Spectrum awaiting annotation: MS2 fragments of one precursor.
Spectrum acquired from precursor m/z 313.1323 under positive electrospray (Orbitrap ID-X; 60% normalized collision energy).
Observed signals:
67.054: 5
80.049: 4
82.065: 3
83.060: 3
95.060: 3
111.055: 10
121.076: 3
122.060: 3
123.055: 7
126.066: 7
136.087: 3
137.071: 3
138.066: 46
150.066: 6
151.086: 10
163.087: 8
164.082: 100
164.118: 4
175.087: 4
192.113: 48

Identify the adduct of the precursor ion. [M+H]+. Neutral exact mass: 312.1256. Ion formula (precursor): C13H21N4O3S+. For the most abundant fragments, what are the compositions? 192.113 C10H14N3O+, 164.082 C8H10N3O+, 138.066 C6H8N3O+. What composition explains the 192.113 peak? C10H14N3O+. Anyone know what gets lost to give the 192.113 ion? C3H7NO2S. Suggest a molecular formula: C13H20N4O3S. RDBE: 6. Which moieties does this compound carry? aniline nitrogen, sulfonamide, piperidine. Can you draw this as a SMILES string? Cn1ccnc(N2CCCC(NS(=O)(=O)C3CC3)C2)c1=O.
